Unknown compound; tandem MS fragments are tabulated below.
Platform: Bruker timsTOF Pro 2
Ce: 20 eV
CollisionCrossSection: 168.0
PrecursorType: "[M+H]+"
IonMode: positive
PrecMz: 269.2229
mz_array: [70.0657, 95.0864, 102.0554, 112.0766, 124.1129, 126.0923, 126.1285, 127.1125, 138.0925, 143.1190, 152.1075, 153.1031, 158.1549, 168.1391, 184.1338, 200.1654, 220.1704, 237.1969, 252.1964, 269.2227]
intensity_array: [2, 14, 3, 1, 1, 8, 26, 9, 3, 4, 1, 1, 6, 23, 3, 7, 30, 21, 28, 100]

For [M+H]+ the neutral molecule weighs 269.2229 - 1.0073 = 268.2156.
Entry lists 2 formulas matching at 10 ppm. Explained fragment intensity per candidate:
C15H28N2O2 +2.0 ppm, 85%
C8H25FN8O +7.8 ppm, 28%
Under C15H28N2O2, m/z 168.1391 reads as C10H18NO+; under C8H25FN8O it has no valid formula.
Fragment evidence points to C15H28N2O2; deviation +2.0 ppm, 3 rings plus double bonds.
Explaining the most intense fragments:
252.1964 C15H26NO2+, loss of ammonia (H3N)
237.1969 C14H25N2O+, loss of methanol (CH4O)
220.1704 C14H22NO+, loss of CH7NO
200.1654 C11H22NO2+, loss of C4H7N
168.1391 C10H18NO+, loss of C5H11NO
127.1125 C8H15O+, loss of C7H14N2O
126.1285 C8H16N+, loss of C7H13NO2
126.0923 C7H12NO+, loss of C8H17NO
95.0864 C7H11+, loss of C8H18N2O2
Which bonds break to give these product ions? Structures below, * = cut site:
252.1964 *C1(CC(=O)N(C)C2CC(C)(OC)C2(C)C)CCC1
237.1969 *C1(C)CC(N(C)C(=O)CC2(N)CCC2)C1(C)C
220.1704 *C1(CC(=O)N(C)C2CC(*)(C)C2(C)C)CCC1
200.1654 *CC(=O)N(C)C1CC(C)(OC)C1(C)C
Structure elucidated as C(=O)(CC1(N)CCC1)N(C)C1CC(C)(OC)C1(C)C; its formula is C15H28N2O2.
